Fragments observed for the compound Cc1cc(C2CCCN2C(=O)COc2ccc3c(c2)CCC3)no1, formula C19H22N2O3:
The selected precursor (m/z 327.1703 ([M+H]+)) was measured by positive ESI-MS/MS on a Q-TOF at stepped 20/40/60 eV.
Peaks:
{(70.0652 259), (82.0652 98), (83.0724 86), (91.0542 553), (93.0573 76), (115.0545 552), (117.0701 747), (119.0858 329), (122.0602 80), (123.0655 124), (136.0761 158), (147.0808 736), (151.0871 538), (153.1026 236), (165.1027 715), (193.0978 378), (216.1391 421), (244.1335 184), (327.1706 999)}
CCS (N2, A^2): 182.9
